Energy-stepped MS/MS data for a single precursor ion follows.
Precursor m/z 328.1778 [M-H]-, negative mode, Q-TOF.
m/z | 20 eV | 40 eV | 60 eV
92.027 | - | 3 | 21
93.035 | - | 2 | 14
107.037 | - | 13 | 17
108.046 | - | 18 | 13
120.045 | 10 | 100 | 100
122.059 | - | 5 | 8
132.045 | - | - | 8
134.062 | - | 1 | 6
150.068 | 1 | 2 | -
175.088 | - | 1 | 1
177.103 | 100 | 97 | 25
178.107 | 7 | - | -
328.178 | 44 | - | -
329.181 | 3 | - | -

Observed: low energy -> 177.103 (C10H13N2O-) base peak; high energy -> 120.045 (C7H6NO-) base peak.
{"fragments": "177.103 C10H13N2O-, 120.045 C7H6NO-, 108.046 C6H6NO-, 93.035 C6H5O-", "formula": "C17H23N5O2", "smiles": "Cc1nn(C)c(C)c1NC(=O)N1CCN(c2cccc(O)c2)CC1"}
